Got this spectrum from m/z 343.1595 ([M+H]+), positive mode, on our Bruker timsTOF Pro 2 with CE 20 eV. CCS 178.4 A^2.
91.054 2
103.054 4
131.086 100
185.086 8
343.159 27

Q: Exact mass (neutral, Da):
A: 342.1514
Q: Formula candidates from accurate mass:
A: C18H22N4OS (+2.3 ppm), C20H20F2N2O (-6.3 ppm), C10H20F6N4O2 (+9.3 ppm); 54 CHNOPSFCl formulas within 10 ppm
Q: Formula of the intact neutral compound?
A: C18H22N4OS
Q: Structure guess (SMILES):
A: Cc1nsc(N2CCN(C(=O)C3(c4ccccc4)CCC3)CC2)n1
